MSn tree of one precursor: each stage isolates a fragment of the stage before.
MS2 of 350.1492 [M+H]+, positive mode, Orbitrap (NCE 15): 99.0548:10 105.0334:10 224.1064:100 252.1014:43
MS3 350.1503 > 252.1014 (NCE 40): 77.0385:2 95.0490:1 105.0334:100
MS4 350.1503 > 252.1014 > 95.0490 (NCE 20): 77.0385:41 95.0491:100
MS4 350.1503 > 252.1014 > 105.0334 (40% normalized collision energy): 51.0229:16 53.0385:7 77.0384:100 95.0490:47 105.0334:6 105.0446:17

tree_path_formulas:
C20H20N3O3+ -(C4H6N2O)-> C16H14NO2+ -(C9H9NO)-> C7H5O+
1. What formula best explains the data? C20H19N3O3
2. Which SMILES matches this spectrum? Cc1cc(NC(=O)C(Cc2ccccc2)NC(=O)c2ccccc2)no1
